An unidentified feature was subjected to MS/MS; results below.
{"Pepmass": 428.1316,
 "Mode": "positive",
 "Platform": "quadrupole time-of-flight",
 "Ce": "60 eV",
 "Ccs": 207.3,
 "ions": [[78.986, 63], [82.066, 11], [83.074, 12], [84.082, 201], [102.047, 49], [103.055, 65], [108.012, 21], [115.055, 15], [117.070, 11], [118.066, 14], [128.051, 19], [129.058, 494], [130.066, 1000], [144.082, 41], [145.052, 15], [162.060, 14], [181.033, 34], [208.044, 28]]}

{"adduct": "[M+H]+", "neutral_mass": "427.1236", "precursor_ion": "C18H26N3O5S2+", "fragments": "130.066 C9H8N+, 129.058 C9H7N+, 84.082 C5H10N+", "diagnostic_ions": "84.082 = tetrahydropyridinium (piperidine type)", "formula": "C18H25N3O5S2", "rdbe": "8", "groups": "tertiary amine, sulfonamide, benzene ring, piperidine", "smiles": "CN(Cc1coc(-c2ccc(S(C)(=O)=O)cc2)n1)C1CCN(S(C)(=O)=O)CC1"}
